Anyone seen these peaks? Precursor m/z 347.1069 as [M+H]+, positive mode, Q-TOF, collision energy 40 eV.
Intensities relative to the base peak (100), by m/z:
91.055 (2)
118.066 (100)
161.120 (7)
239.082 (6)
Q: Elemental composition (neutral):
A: C17H18N2O4S
Q: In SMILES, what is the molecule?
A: CC(C)C1CN(S(=O)(=O)c2cc(C(=O)O)ccn2)c2ccccc21
